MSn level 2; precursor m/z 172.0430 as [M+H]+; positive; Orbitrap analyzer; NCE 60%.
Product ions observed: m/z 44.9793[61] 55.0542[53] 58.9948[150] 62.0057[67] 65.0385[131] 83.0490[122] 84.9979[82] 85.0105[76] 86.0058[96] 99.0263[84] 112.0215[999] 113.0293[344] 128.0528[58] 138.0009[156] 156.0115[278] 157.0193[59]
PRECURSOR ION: C7H10NO2S+
FRAGMENTS: 157.0193 C6H7NO2S+; 156.0115 C6H6NO2S+; 138.0009 C6H4NOS+; 128.0528 C6H10NS+; 113.0293 C5H7NS+; 112.0215 C5H6NS+; 86.0058 C3H4NS+; 84.9979 C3H3NS+
FORMULA: C7H9NO2S
NAME: 4-Isopropylthiazole-5-carboxylic acid
SMILES: CC(C)c1ncsc1C(=O)O
